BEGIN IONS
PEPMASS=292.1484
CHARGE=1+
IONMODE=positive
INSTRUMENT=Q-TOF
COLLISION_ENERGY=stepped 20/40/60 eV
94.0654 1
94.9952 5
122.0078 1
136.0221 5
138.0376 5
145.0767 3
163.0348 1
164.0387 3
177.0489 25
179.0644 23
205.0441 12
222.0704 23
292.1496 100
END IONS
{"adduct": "[M+H]+", "neutral_mass": "291.1405", "precursor_ion": "C15H22N3OS+", "fragments": "222.0704 C10H12N3OS+; 179.0644 C9H11N2S+; 177.0489 C9H9N2S+", "formula": "C15H21N3OS", "rdbe": "7", "groups": "amide, thiophene, pyrimidine", "smiles": "Cc1c(C(=O)NC(CC)CC)sc2nc(C)nc(C)c12"}
